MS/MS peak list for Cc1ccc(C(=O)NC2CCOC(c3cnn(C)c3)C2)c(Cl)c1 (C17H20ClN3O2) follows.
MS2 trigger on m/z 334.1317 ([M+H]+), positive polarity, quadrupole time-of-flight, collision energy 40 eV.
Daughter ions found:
79.0551 [0.027]
80.0501 [0.026] <C5H6N+>
83.0501 [0.036] <C5H7O+>
83.0612 [0.069] <C4H7N2+>
94.0658 [0.083] <C6H8N+>
95.0612 [0.096] <C5H7N2+>
106.0660 [0.113] <C7H8N+>
108.0814 [0.026] <C7H10N+>
109.0766 [0.083] <C6H9N2+>
120.0814 [0.031] <C8H10N+>
121.0769 [0.541] <C7H9N2+>
125.0159 [0.062] <C7H6Cl+>
132.0691 [0.068]
135.0925 [0.666] <C8H11N2+>
137.1082 [0.027] <C8H13N2+>
147.0924 [0.388] <C9H11N2+>
153.0110 [1.000] <C8H6ClO+>
165.1030 [0.357] <C9H13N2O+>
Ion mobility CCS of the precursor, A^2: 179.1
